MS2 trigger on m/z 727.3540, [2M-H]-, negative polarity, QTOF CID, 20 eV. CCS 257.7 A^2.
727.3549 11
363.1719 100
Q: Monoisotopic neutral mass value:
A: 364.1798
Q: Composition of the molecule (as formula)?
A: C19H25FN2O4
